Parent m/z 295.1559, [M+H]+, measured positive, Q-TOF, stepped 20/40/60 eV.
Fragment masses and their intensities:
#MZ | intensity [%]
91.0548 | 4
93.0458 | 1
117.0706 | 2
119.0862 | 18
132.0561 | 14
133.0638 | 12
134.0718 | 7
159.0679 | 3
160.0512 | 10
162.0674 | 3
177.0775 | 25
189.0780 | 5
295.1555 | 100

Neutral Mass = 294.1481
Precursor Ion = C17H19N4O+
Formula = C17H18N4O
Smiles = Cc1ccc(CNC(=O)c2cnc3c(c2)ncn3C)c(C)c1
Name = N-[(2,4-dimethylphenyl)methyl]-3-methyl-3H-imidazo[4,5-b]pyridine-6-carboxamide
